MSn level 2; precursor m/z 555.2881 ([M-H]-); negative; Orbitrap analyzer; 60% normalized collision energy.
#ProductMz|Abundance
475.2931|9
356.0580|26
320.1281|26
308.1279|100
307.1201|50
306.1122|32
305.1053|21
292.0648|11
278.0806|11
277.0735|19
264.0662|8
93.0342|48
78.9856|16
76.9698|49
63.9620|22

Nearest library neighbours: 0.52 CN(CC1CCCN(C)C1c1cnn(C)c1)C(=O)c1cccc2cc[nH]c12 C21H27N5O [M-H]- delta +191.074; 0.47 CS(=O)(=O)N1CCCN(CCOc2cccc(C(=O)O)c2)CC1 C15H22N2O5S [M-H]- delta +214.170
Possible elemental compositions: C21H39F3N8O6 (+1.6 ppm), C34H40N2O5 (+3.0 ppm), C31H44N2O5S (-3.1 ppm), C29H38F2N6O3 (-3.5 ppm), C37H42F2S (-3.9 ppm); 142 CHNOPSFCl formulas within 5 ppm
Chemical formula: C31H44N2O5S
Main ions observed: 308.1279 C19H18NO3-; 307.1201 C19H17NO3-; 76.9698 CHO2S-
Structure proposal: CCCCc1oc2ccc(NS(C)(=O)=O)cc2c1C(=O)c1ccc(OCCCN(CCCC)CCCC)cc1
Which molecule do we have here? Dronedarone
